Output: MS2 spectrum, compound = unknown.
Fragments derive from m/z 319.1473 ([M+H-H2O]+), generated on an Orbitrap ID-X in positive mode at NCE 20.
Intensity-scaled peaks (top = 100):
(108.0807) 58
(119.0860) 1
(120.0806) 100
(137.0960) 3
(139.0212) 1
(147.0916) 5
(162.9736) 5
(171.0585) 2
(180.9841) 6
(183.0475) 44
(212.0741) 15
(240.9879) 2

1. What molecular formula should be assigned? C17H24N2O3S
2. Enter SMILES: Cc1cc(C)c(S(=O)(=O)NCCC(O)c2cccn2C)cc1C
